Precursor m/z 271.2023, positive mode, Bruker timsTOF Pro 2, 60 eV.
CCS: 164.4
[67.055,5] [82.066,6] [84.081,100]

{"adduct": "[M+H]+", "neutral_mass": "270.1943", "formula": "C14H26N2O3", "fragments": "84.081 C5H10N+; 82.066 C5H8N+; 67.055 C5H7+", "groups": "alcohol; urea; piperidine", "smiles": "CC1(CNC(=O)N2CCCC(OCCO)C2)CCC1"}
